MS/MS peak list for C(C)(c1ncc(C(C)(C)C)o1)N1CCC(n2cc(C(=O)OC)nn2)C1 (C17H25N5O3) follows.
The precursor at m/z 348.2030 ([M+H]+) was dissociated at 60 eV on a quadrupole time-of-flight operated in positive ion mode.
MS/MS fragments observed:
{"mz": [82.0653,93.0703,94.0656,95.0734,96.0811,98.0968,108.0815,110.0970], "I": [57,37,56,61,100,38,53,81], "assignment": ["C5H8N+","","C6H8N+","C6H9N+","C6H10N+","C6H12N+","C7H10N+","C7H12N+"]}
Collision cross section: 190.3
